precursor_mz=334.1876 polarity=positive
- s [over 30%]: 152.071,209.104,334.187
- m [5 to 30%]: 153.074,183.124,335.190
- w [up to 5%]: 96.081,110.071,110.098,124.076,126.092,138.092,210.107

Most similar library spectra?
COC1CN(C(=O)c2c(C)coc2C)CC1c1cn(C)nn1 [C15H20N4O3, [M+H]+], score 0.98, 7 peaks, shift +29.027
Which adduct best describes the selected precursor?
[M+H]+
Mass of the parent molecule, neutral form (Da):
333.1801
Assigned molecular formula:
C16H23N5O3
Note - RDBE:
8
Q: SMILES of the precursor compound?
COC1CN(C(=O)c2c(C)noc2C(C)C)CC1c1cn(C)nn1
Which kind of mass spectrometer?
Bruker timsTOF Pro 2
Energy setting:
20 eV
Collision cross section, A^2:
179.3
